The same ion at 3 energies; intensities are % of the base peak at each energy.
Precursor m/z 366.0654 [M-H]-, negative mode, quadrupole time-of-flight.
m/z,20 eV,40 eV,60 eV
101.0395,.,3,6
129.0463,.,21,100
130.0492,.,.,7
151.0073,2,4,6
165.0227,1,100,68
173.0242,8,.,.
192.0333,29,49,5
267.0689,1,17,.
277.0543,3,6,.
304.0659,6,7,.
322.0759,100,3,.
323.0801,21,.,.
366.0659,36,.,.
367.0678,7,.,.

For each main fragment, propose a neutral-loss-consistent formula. 322.0759 C18H13ClN3O-, 192.0333 C9H7ClN3-
What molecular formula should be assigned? C19H14ClN3O3
Connectivity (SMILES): O=C1OC(C(=O)Nc2cc(Cl)ccc2-n2cccn2)Cc2ccccc21
